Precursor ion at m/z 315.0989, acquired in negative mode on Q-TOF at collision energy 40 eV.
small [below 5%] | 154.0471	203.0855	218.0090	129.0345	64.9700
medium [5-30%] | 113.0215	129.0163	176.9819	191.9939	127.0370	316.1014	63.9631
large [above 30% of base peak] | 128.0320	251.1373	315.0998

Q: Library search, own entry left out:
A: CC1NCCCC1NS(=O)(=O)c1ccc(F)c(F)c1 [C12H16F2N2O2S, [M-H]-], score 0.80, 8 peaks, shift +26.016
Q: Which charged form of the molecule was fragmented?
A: [M-H]-
Q: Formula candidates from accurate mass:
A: C14H18F2N2O2S (+1.5 ppm), C19H15F3O (-4.2 ppm), C9H19ClF2N6S (+4.2 ppm), C16H16F4O2 (-7.8 ppm); 61 CHNOPSFCl formulas within 10 ppm
Q: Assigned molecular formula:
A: C14H18F2N2O2S
Q: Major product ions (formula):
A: 191.9939 C6H4F2NO2S-; 113.0215 C6H3F2-; 63.9631 O2S-
Q: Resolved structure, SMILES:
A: O=S(=O)(NC1CCN2CCCCC12)c1cc(F)cc(F)c1
